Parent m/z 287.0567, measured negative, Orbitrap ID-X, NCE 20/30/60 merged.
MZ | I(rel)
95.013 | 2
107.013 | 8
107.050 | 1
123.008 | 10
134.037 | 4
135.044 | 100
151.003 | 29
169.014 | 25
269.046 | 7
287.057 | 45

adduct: [M-H]-
formula: C15H12O6
np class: Shikimates and Phenylpropanoids > Flavonoids
smiles: O=C1CC(c2ccc(O)c(O)c2)Oc2c1ccc(O)c2O
name: Isookanin
